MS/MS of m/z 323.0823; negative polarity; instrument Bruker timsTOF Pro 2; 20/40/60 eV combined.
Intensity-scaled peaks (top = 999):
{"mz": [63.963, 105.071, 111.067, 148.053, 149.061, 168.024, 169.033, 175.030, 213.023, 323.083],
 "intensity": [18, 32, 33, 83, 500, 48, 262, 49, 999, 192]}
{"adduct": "[M-H]-", "neutral_mass": "324.0892", "formula": "C13H16N4O4S", "groups": "carboxylic acid; aniline nitrogen; sulfonamide; benzene ring", "smiles": "Cc1cc(C)c(S(=O)(=O)Nc2nnn(C)c2C)cc1C(=O)O"}
